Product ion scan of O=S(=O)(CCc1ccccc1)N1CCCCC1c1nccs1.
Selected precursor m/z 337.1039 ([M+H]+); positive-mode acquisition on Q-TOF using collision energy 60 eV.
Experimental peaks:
[77.0389, 32] (C6H5+), [79.0545, 29] (C6H7+), [86.0061, 12] (C3H4NS+), [98.0061, 3] (C4H4NS+), [99.0141, 3] (C4H5NS+), [103.0546, 27] (C8H7+), [105.0701, 100] (C8H9+), [112.0216, 2] (C5H6NS+), [123.0140, 3] (C6H5NS+), [124.0217, 3] (C6H6NS+), [138.0375, 3] (C7H8NS+).
Collision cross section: 170.8
